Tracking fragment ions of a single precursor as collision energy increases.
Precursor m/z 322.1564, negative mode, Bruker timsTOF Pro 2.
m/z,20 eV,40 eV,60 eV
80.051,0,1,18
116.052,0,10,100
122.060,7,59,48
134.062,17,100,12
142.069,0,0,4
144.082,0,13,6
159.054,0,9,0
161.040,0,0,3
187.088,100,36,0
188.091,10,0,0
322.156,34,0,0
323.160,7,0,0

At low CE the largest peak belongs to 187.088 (C11H11N2O-); by high CE, 116.052 (C8H6N-) is largest.
ADDUCT	[M-H]-
FRAGMENTS	187.088 C11H11N2O-; 144.082 C10H10N-; 134.062 C8H8NO-; 122.060 C7H8NO-; 116.052 C8H6N-; 80.051 C5H6N-
FORMULA	C19H21N3O2
SMILES	CCn1cc(C(=O)NCc2c(C)cc(C)[nH]c2=O)c2ccccc21
